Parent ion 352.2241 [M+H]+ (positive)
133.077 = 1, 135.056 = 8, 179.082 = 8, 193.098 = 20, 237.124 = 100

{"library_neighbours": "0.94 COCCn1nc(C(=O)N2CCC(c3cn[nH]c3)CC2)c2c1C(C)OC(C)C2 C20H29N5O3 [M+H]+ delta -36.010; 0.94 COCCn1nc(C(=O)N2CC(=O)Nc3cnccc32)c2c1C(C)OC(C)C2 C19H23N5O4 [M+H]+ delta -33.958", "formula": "C18H29N3O4", "smiles": "COCCn1nc(C(=O)N2CC(C(C)(C)O)C2)c2c1C(C)OC(C)C2", "instrument": "Bruker timsTOF Pro 2", "collision_energy": "40 eV", "ccs": "188.4"}
